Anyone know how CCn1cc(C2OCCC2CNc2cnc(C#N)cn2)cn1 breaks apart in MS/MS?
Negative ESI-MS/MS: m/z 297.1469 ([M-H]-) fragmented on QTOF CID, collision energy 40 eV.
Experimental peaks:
strong (>30%): 119.036 [C5H3N4-]
medium (5-30%): 92.025 [C4H2N3-] 117.020 [C5HN4-] 132.043 135.093 [C8H11N2-] 297.149 [C15H17N6O-]
weak (<5%): 147.091
